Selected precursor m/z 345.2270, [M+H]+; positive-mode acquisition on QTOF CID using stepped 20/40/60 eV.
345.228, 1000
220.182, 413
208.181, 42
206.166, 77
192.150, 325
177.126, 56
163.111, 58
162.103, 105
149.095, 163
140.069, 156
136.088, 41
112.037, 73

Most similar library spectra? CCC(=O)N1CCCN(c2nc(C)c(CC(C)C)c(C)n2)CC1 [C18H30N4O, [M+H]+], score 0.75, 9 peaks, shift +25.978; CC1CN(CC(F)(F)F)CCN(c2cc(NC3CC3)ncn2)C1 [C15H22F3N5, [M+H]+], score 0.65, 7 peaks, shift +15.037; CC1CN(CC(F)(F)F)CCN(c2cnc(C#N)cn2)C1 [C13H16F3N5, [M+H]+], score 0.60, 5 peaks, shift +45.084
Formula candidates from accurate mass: C17H27F3N4 (+2.7 ppm), C19H36OS2 (-3.0 ppm), C22H32OS (+6.8 ppm), C14H31F3N4S (-7.1 ppm); 26 CHNOPSFCl formulas within 10 ppm
Elemental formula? C17H27F3N4
State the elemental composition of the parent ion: C17H28F3N4+
Fragment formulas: 220.182 C13H22N3+; 192.150 C11H18N3+; 162.103 C9H12N3+; 149.095 C8H11N3+; 140.069 C5H9F3N+
Which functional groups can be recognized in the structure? tertiary amine, pyrimidine, trifluoromethyl
Structure, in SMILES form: Cc1nc(N2CCCN(CC(F)(F)F)CC2)nc(C)c1CC(C)C
